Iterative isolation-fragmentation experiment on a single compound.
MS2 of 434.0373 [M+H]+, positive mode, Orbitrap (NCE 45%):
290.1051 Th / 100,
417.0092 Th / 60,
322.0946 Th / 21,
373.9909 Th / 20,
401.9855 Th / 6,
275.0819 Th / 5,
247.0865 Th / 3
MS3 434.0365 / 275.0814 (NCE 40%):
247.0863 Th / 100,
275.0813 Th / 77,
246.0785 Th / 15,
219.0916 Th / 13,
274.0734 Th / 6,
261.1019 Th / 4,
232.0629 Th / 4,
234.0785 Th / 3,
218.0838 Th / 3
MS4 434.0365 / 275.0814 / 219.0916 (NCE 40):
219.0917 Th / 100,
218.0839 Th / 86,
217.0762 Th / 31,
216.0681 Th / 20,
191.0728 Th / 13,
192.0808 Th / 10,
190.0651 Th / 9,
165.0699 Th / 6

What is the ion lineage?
C18H17IN3O2+, minus CH6IN gives C17H11N2O2+, minus C2O2 gives C15H11N2+
Q: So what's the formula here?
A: C18H16IN3O2
Q: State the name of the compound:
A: 6-iodo-4-(3-methoxyphenylamino)-8-methylquinoline-3-carboxamide
Q: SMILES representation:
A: COc1cccc(Nc2c(C(N)=O)cnc3c(C)cc(I)cc23)c1
